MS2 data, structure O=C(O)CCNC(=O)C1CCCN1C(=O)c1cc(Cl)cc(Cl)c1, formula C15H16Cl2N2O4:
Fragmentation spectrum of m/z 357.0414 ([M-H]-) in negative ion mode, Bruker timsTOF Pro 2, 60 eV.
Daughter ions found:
|Ion m/z|rel_int|ion|
|:---|:---|:---|
|111.020|31.0||
|139.051|100.0|C6H7N2O2-|
|144.963|6.1|C6H3Cl2-|
|178.006|26.9|C9H5ClNO-|
|203.006|3.5||
|206.041|4.1||
|238.979|3.3|C10H5Cl2N2O-|
CCS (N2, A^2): 182.4
